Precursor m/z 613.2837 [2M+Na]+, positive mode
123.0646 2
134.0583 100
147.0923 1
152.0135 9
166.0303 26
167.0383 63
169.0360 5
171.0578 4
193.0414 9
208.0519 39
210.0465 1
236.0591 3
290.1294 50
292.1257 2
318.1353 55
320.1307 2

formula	C13H21N5OS
precursor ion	C26H42N10NaO2S2+
smiles	O=C1NCCCCC1Sc1nnnn1C1CCCCC1
instrument	Bruker timsTOF Pro 2
collision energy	60 eV
ccs	251.6
